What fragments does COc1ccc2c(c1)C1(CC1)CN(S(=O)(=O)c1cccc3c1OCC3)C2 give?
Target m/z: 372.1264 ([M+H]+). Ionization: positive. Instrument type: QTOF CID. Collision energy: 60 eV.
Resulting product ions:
MID [5–30 %]: 117.058; 128.063; 129.070; 143.050; 145.089; 157.066; 173.088; 188.108. HIGH [> 30 %]: 91.055; 115.055; 119.050; 130.075; 141.071; 158.074; 160.077.
CCS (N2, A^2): 182.2
